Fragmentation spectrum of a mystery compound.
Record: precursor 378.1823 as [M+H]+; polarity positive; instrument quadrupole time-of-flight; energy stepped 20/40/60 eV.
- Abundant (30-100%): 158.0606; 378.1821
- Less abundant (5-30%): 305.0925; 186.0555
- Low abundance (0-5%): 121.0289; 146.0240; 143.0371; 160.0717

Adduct [M+H]+ -> M = 378.1823 - 1.0073 = 377.1750 Da
Exam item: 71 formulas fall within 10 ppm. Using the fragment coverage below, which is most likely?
C19H24FN3O4 -0.2 ppm, 84%
C22H23N3O3 +2.9 ppm, 100%
C17H24ClN7O +5.1 ppm, 92%
best_formula=C22H23N3O3 ppm_error=+2.9 rdbe=13
The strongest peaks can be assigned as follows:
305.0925 C18H13N2O3+, loss of diethylamine (C4H11N)
186.0555 C11H8NO2+, loss of C11H16N2O
158.0606 C10H8NO+, loss of C12H16N2O2
146.0240 C8H4NO2+, loss of C14H20N2O
Annotated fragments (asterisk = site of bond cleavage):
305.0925 *C(=O)c1ccc(NC(=O)c2ccc3cc(OC)ccc3n2)cc1
186.0555 *C(=O)c1ccc2cc(OC)ccc2n1
158.0606 *c1ccc2cc(OC)ccc2n1
146.0240 *C(=O)Nc1ccc(C(*)=O)cc1
Our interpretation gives N-[4-(diethylcarbamoyl)phenyl]-6-methoxyquinoline-2-carboxamide (C22H23N3O3): CCN(CC)C(=O)c1ccc(NC(=O)c2ccc3cc(OC)ccc3n2)cc1
